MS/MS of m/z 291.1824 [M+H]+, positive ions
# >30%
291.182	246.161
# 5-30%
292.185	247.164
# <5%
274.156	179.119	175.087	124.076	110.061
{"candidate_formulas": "C8H22N10S (+0.6 ppm), C12H23FN4O3 (-1.0 ppm), C15H22N4O2 (+2.9 ppm), C15H30OS2 (+4.5 ppm), C14H26O6 (+7.5 ppm); 12 CHNOPSFCl formulas within 10 ppm", "formula": "C15H22N4O2", "precursor_ion": "C15H23N4O2+", "rdbe": "7", "name": "2-[(2-cyclopropylpyrimidin-5-yl)formamido]-2-ethyl-3-methylbutanamide", "smiles": "CCC(NC(=O)c1cnc(C2CC2)nc1)(C(N)=O)C(C)C", "instrument": "Bruker timsTOF Pro 2", "collision_energy": "20 eV", "ccs": "176.4"}
